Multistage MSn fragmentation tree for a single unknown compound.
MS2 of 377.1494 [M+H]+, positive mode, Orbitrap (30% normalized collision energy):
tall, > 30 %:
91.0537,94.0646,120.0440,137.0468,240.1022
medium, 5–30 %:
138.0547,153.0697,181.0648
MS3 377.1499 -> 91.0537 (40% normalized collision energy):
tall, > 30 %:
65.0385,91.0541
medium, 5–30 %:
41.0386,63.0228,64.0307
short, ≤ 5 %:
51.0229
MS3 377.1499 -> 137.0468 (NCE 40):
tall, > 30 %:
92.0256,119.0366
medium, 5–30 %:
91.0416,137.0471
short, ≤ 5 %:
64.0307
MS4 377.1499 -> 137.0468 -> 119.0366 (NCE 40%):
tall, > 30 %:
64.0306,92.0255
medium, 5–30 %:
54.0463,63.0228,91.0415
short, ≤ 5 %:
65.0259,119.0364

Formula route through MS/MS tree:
C22H21N2O4+ -(C15H14N2O4)-> C7H7+
C22H21N2O4+ -(C15H14NO2)-> C7H7NO2+ -(H2O)-> C7H5NO+
- Give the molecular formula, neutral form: C22H20N2O4
- Which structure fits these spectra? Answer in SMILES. COc1cc(C=NNc2ccccc2C(=O)O)ccc1OCc1ccccc1
